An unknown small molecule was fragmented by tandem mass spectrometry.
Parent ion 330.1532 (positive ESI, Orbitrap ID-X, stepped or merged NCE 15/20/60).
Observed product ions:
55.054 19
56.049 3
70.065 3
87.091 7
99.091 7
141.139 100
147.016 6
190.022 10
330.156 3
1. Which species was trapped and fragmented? [M+H]+
2. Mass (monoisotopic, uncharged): 329.1463
3. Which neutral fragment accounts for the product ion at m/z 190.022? C8H16N2
4. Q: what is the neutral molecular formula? C14H18F3N5O
5. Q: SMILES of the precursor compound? C1CN(C(=O)Nc2cc(C(F)(F)F)ncn2)CCN1C1CCC1
